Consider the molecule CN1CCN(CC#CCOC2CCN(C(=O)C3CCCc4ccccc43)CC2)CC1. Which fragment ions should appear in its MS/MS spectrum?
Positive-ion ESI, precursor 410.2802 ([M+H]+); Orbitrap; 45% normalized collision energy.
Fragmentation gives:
intense (> 30 %) at m/z 84.0802 113.1067 131.0849 135.0435 152.1064 252.2067 410.2803.
moderate (5–30 %) at m/z 169.1330.
